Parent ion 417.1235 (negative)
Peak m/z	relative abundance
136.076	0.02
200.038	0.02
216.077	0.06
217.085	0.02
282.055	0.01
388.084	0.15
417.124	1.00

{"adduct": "[M-H]-", "formula": "C19H22N4O5S", "groups": "amide; aniline nitrogen; sulfonamide; benzene ring; furan; pyrazole", "smiles": "CN(C)C(=O)c1cn[nH]c1-c1cc(S(=O)(=O)Nc2ccc(OCC)cc2)c(C)o1", "name": "5-{4-[(4-ETHOXYPHENYL)SULFAMOYL]-5-METHYLFURAN-2-YL}-N,N-DIMETHYL-1H-PYRAZOLE-4-CARBOXAMIDE", "instrument": "Orbitrap ID-X", "collision_energy": "NCE 20"}
